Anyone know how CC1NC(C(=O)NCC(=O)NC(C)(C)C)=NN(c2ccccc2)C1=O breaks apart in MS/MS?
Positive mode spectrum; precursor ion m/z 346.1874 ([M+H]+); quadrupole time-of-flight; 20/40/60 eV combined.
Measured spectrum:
mz_values <- c(245.1035, 126.0670, 290.1250, 273.0985, 83.0607, 92.0501, 346.1879, 160.0873, 146.0609, 131.0867, 154.0615, 69.0450, 97.0401, 119.0605, 234.0868, 74.0968)
intensity_values <- c(100, 83, 65, 39, 11, 11, 8, 8, 7, 7, 6, 5, 3, 2, 2, 2)
annotation <- c("C12H13N4O2+", "C5H8N3O+", "C13H16N5O3+", "C13H13N4O3+", "C4H7N2+", "C6H6N+", "C17H24N5O3+", "C9H10N3+", "C9H8NO+", NA, "C6H8N3O2+", "C3H5N2+", "C4H5N2O+", "C7H7N2+", "C11H12N3O3+", "C4H12N+")
